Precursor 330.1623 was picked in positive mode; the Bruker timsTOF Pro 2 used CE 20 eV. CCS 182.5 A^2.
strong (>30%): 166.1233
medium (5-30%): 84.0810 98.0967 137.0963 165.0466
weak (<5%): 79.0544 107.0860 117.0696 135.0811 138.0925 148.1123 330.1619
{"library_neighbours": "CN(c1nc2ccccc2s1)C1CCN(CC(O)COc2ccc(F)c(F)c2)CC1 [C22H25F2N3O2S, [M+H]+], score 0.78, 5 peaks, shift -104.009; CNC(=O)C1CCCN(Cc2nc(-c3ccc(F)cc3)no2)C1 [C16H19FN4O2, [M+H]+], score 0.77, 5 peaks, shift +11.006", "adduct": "[M+H]+", "formula": "C18H20FN3O2", "smiles": "C12OCCC1C(NCc1nnc(-c3cccc(F)c3)o1)C21CCC1"}
